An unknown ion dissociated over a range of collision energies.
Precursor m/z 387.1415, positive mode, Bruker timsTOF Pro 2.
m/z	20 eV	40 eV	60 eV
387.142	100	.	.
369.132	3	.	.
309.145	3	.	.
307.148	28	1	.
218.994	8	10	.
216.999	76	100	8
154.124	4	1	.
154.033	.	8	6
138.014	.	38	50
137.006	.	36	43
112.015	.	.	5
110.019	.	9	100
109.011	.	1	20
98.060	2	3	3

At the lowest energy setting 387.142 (C17H27N2O4S2+) is the base peak; at the highest, 110.019 (C6H6S+) is.
ADDUCT	[M+H]+
FRAGMENTS	307.148 C16H23N2O2S+, 216.999 C8H9O3S2+, 138.014 C7H6OS+, 137.006 C7H5OS+, 110.019 C6H6S+, 109.011 C6H5S+
FORMULA	C17H26N2O4S2
SMILES	s1c(C(=O)NC2CCC(=O)NC2C(C)(C)C)cc(CS(C)(=O)=O)c1C
